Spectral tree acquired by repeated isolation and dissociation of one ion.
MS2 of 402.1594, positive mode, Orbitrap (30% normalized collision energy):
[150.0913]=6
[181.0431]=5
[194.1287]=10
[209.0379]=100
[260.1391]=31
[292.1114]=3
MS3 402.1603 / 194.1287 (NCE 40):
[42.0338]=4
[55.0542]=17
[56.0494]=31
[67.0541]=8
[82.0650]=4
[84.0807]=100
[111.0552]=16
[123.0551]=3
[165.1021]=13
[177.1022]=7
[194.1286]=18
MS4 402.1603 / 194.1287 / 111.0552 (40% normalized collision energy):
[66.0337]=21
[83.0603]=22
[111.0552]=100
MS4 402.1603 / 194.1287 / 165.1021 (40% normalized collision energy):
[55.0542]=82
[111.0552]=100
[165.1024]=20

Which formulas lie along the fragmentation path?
C19H24N5O3S+, minus C9H8N2O2S gives C10H16N3O+, minus C5H9N gives C5H7N2O+
C19H24N5O3S+, minus C9H8N2O2S gives C10H16N3O+, minus CH3N gives C9H13N2O+
1. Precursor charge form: [M+H]+
2. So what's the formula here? C19H23N5O3S
3. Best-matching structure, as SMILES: Cc1ccc(OCC2CCN(C(=O)CC3CSc4ncc(C)c(=O)n43)C2)nn1
